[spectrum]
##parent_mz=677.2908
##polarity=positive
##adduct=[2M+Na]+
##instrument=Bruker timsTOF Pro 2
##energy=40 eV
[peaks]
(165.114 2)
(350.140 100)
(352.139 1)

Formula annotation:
C16H25NO4S
Elemental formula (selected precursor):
C32H50N2NaO8S2+
Peak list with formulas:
350.140 C16H25NNaO4S+
Moieties:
amide, sulfone, methoxy, benzene ring
What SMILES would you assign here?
CCC(C)(C)NC(=O)C(C)S(=O)(=O)Cc1cccc(OC)c1
Name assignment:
2-[(3-methoxyphenyl)methanesulfonyl]-N-(2-methylbutan-2-yl)propanamide
